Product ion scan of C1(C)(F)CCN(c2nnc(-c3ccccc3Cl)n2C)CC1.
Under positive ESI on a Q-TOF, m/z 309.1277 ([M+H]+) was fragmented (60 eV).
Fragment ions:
| m/z | rel. int. |
|---|---|
| 221.059 | 100 |
| 192.033 | 71 |
| 165.031 | 23 |
| 152.025 | 32 |
| 151.007 | 19 |
| 138.011 | 32 |
| 137.003 | 29 |
| 125.016 | 15 |
